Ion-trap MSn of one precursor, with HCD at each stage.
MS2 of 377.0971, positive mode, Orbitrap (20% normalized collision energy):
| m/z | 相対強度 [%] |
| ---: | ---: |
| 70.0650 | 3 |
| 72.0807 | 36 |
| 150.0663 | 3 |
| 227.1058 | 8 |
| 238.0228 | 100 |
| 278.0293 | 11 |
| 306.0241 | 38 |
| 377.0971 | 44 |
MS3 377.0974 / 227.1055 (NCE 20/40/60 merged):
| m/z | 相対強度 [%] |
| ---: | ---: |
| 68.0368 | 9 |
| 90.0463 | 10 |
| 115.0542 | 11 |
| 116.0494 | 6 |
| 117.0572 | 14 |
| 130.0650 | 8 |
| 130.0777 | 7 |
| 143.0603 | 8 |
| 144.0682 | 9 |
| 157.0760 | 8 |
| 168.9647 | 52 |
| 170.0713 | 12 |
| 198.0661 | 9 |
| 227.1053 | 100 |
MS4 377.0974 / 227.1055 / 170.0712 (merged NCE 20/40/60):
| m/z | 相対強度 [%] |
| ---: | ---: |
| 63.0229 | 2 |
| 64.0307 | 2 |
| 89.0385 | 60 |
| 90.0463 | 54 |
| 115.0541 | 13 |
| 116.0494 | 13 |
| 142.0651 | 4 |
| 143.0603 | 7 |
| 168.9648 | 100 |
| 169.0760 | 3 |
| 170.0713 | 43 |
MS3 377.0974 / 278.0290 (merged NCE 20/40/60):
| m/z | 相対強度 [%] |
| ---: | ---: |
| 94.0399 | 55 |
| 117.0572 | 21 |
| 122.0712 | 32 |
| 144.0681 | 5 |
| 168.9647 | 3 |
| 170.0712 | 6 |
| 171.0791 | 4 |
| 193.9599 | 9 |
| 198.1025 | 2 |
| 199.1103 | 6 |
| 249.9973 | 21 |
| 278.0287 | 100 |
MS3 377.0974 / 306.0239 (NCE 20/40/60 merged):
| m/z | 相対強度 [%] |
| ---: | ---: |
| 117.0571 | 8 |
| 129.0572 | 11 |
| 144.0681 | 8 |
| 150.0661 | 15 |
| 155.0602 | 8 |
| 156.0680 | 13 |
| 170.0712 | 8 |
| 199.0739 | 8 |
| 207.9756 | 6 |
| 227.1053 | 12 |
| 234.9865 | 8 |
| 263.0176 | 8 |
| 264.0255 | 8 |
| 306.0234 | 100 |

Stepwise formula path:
C17H22BrN4O+, minus C4H9BrN gives C13H13N3O+
C17H22BrN4O+, minus C5H9NO gives C12H13BrN3+
C17H22BrN4O+, minus C4H9N gives C13H13BrN3O+
Give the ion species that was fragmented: [M+H]+
Give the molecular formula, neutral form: C17H21BrN4O
In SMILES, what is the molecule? CCn1cc(NC(=O)C(c2ccc(Br)cc2)N2CCCC2)cn1
